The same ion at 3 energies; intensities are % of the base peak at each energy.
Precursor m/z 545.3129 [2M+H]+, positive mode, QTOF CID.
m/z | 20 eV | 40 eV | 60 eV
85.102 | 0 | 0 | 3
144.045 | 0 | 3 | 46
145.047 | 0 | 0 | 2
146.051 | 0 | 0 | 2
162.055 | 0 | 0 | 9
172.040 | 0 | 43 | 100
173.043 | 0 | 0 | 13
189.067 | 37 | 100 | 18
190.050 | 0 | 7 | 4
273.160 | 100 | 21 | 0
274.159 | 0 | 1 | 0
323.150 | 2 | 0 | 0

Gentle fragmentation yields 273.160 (C16H21N2O2+) as the main ion, while stronger fragmentation makes 172.040 (C10H6NO2+) the main ion.
- Formula: C16H20N2O2
- Predicted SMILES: CCC(C)(CC)NC(=O)c1cc2ccccc2c(=O)[nH]1
